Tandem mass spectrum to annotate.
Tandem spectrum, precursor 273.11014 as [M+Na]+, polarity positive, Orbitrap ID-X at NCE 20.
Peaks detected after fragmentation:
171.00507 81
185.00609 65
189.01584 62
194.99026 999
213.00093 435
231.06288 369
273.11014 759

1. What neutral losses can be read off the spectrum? C3H6 (propene) to 231.06288
2. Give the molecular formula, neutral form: C14H18O4
3. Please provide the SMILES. CC(C)OC(=O)c1ccccc1C(=O)OC(C)C
4. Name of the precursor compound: Diisopropyl phthalate
